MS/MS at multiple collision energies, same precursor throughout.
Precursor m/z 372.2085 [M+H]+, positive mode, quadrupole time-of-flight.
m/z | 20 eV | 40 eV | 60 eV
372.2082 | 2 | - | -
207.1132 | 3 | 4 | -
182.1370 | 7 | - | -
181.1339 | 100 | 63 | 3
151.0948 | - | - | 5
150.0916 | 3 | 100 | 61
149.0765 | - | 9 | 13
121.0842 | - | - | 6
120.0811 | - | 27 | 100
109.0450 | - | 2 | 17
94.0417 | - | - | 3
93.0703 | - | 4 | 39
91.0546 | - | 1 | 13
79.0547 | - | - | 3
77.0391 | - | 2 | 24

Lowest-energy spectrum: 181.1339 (C10H17N2O+) on top. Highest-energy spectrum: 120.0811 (C8H10N+) on top.
1. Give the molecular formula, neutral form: C21H26FN3O2
2. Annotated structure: COc1c(C)cnc(CN(C)C(=O)NC2CCCc3ccc(F)cc32)c1C
